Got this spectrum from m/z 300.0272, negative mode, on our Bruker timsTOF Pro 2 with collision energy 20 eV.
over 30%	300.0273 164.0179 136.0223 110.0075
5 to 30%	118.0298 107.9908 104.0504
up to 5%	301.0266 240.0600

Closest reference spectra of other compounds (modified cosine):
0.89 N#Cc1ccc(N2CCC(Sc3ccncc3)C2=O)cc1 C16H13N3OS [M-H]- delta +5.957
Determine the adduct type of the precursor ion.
[M-H]-
Formulas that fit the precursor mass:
C7H13Cl2N5O4 (+0.1 ppm), C14H11N3OS2 (+0.4 ppm), C12H2F3N7 (+7.0 ppm), C7H16N3O4PS2 (+8.3 ppm), C13H10ClF2NO3 (+9.1 ppm); 61 CHNOPSFCl formulas within 10 ppm
Formula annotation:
C14H11N3OS2
Inferred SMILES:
N#Cc1ccsc1N1CCC(Sc2ccncc2)C1=O
